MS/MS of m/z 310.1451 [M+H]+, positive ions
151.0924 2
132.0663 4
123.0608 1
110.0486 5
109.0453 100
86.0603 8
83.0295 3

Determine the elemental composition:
C16H20FNO4
Q: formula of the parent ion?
C16H21FNO4+
Molecular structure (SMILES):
CC(CCc1cccc(F)c1)C(=O)N1CCOC(C(=O)O)C1
Instrument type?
Bruker timsTOF Pro 2
Energy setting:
40 eV
Collision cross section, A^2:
163.7
